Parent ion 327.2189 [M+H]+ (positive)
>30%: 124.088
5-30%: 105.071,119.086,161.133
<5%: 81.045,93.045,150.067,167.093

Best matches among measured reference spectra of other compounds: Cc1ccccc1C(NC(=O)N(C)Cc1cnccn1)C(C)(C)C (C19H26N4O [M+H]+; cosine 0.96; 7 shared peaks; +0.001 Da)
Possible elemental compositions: C19H26N4O (+2.9 ppm), C15H31FO6 (+3.5 ppm), C14H32FN2O3P (-5.6 ppm), C14H26F4N4 (+6.9 ppm); 19 CHNOPSFCl formulas within 10 ppm
Which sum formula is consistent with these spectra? C19H26N4O
Fragmentation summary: 167.093 C7H11N4O+, 161.133 C12H17+, 124.088 C6H10N3+, 105.071 C8H9+
Which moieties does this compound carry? urea; benzene ring
Deduced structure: N(C)(Cc1cnccn1)C(=O)NC(c1cccc(C)c1)C(C)(C)C
Instrument: Bruker timsTOF Pro 2
Which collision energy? 20 eV
CCS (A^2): 183.4
